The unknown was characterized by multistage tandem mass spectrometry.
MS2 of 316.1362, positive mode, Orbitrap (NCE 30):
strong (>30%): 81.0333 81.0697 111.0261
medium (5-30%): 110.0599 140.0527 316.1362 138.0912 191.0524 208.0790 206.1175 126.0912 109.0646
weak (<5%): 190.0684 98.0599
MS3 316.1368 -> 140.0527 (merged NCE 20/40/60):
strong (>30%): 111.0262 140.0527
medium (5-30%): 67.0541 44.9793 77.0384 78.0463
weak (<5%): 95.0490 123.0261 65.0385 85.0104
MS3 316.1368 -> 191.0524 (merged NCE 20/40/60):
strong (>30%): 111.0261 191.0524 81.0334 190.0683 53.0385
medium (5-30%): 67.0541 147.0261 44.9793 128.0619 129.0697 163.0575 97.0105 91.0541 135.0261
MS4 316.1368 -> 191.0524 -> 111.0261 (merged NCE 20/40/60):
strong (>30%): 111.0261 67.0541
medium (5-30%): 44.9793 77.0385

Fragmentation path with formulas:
C18H22NO2S+ -(C11H12O2)-> C7H10NS+
C18H22NO2S+ -(C7H11NO)-> C11H11OS+ -(C5H4O)-> C6H7S+
ADDUCT: [M+H]+
FORMULA: C18H21NO2S
SMILES: O=C(C1CC=CCC1)N(CCc1cccs1)Cc1ccoc1
